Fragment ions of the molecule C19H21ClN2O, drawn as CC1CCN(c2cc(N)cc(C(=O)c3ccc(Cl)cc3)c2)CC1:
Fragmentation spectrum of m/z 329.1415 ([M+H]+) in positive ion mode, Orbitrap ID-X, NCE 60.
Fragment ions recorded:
5–30 %: 259.0996 [C15H16ClN2+]	255.0685 [C15H12ClN2+]	243.0679 [C14H12ClN2+]	208.0994 [C14H12N2+]	204.1254 [C12H16N2O+]	181.0883 [C13H11N+]	180.0803 [C13H10N+]	148.0990 [C9H12N2+]	147.0914 [C9H11N2+]	138.9940 [C7H4ClO+]	135.0434	133.0754 [C8H9N2+]	132.0676 [C8H8N2+]	121.0754 [C7H9N2+]	71.0487	69.0330 | > 30 %: 145.0755 [C9H9N2+]	134.0833 [C8H10N2+]	125.0147 [C7H6Cl+]
